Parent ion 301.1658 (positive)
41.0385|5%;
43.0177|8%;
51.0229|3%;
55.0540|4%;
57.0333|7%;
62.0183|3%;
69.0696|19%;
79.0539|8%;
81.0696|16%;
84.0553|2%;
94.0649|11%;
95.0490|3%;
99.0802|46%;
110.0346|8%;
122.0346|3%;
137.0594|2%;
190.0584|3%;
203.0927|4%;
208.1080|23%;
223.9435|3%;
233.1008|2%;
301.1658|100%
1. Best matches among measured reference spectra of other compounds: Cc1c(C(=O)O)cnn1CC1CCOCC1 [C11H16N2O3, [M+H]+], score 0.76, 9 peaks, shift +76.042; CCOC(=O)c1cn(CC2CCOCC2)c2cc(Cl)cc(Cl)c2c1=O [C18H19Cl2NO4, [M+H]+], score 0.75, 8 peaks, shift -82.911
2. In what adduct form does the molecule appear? [M+H]+
3. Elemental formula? C16H20N4O2
4. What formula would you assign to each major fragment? 208.1080 C10H14N3O2+; 99.0802 C6H11O+; 94.0649 C6H8N+; 81.0696 C6H9+; 69.0696 C5H9+
5. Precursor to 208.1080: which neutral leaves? C6H7N
6. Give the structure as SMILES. O=C(Nc1ccccc1)Nc1cnn(CC2CCOCC2)c1
7. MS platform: Orbitrap ID-X, MSn scans merged into one pseudo-MS2
8. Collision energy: NCE 15/20/30/40/60 merged
